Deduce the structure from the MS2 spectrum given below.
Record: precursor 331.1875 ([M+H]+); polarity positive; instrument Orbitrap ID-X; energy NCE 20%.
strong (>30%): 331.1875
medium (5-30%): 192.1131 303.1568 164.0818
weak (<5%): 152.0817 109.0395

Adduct [M+H]+ -> M = 331.1875 - 1.0073 = 330.1802 Da
Taking C16H22N6O2 from the 16 candidates at 5 ppm (-0.6 ppm error, RDBE 9).
Peak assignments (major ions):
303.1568 C14H19N6O2+, loss of ethylene (C2H4)
192.1131 C10H14N3O+, loss of C6H9N3O
164.0818 C8H10N3O+, loss of C8H13N3O
152.0817 C7H10N3O+, loss of C9H13N3O
109.0395 C5H5N2O+, loss of C11H18N4O
Substructure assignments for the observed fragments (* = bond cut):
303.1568 *Oc1nccnc1N1CCC(N(C)C(=O)c2ccnn2C)C1
192.1131 *C1CCN(c2nccnc2OCC)C1
109.0395 *C(=O)c1ccnn1C
Best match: N~5~-[1-(3-ETHOXY-2-PYRAZINYL)TETRAHYDRO-1H-PYRROL-3-YL]-N~5~,1-DIMETHYL-1H-PYRAZOLE-5-CARBOXAMIDE (C16H22N6O2), SMILES CCOc1nccnc1N1CCC(N(C)C(=O)c2ccnn2C)C1
